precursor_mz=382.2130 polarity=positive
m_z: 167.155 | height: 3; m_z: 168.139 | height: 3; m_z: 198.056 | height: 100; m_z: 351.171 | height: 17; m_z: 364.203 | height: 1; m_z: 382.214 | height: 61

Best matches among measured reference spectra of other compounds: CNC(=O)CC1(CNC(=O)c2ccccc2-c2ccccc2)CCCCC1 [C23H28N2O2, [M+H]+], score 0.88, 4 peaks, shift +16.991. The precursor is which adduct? [M+H]+. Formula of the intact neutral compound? C22H27N3O3. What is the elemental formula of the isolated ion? C22H28N3O3+. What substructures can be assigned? amide; benzene ring; pyridine. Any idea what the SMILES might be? CNC(=O)CC1(CNC(=O)c2ccccc2Oc2cccnc2)CCCCC1. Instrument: Bruker timsTOF Pro 2. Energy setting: 20 eV. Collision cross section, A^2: 192.9.
